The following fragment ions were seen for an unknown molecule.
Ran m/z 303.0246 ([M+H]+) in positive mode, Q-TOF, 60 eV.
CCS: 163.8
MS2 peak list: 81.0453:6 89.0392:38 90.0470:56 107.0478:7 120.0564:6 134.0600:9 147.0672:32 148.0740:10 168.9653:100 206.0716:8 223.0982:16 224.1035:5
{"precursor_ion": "C13H12BrN4+", "formula": "C13H11BrN4", "groups": "aniline nitrogen, benzene ring, pyridine, imidazole, aryl bromide", "smiles": "Nc1ccc2[nH]c(Cc3cccc(Br)c3)nc2n1", "name": "2-[(3-bromophenyl)methyl]-1H-imidazo[4,5-b]pyridin-5-amine"}
